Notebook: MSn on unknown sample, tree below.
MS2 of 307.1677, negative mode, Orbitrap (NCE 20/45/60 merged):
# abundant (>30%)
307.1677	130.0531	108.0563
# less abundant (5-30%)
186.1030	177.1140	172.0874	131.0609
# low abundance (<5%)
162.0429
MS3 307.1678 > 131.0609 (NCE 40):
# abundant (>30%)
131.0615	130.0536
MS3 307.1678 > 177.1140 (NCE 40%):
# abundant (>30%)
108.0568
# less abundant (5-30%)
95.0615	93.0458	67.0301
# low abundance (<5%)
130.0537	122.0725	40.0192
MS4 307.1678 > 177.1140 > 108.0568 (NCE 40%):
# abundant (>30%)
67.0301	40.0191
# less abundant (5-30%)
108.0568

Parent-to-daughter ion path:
C17H19N6- -(C9H12N4)-> C8H7N2-
C17H19N6- -(C8H6N2)-> C9H13N4- -(C4H7N)-> C5H6N3-
What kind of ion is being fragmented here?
[M-H]-
What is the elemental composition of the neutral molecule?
C17H20N6
Enter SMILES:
Cc1nccc(N2CCN(Cc3nc4ccccc4[nH]3)CC2)n1
